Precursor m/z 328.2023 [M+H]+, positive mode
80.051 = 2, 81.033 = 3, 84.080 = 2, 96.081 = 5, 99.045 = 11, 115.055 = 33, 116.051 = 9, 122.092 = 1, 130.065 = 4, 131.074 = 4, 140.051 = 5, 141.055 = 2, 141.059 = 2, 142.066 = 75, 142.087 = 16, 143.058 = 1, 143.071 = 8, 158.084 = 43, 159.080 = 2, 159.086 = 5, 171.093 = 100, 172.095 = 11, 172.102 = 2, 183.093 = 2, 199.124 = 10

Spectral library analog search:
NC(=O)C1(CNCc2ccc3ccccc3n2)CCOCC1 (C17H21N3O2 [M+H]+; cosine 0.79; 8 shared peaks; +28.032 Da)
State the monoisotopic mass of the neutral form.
327.1947
Candidate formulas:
C19H25N3O2 (+1.1 ppm), C18H30ClNO2 (-4.5 ppm), C13H27F2N3O4 (-5.9 ppm), C12H30N3O5P (+8.3 ppm), C17H24F3N3 (+8.5 ppm); 27 CHNOPSFCl formulas within 10 ppm
Formula:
C19H25N3O2
Give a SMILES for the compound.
OC(=O)C1CCN(CCCNc2cc(C)c3ccccc3n2)CC1
Instrument:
Bruker timsTOF Pro 2
CE:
60 eV
CCS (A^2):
175.9
